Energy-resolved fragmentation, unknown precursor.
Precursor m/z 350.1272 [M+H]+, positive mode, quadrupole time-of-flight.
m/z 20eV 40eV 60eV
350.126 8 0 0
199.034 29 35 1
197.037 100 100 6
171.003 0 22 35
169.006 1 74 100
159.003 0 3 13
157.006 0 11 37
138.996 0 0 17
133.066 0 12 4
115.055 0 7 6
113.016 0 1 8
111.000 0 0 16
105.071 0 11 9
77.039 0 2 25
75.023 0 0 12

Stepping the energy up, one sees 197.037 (C10H10ClO2+) lose its lead to 169.006 (C8H6ClO2+).
Formula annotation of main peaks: 197.037 C10H10ClO2+; 169.006 C8H6ClO2+; 157.006 C7H6ClO2+; 138.996 C7H4ClO+; 133.066 C9H9O+; 111.000 C6H4Cl+; 105.071 C8H9+; 77.039 C6H5+. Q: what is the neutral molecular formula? C17H20ClN3O3. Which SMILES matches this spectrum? OC1CC(NCc2cc(Cl)c3c(c2)OCCCO3)C1n1cccn1.
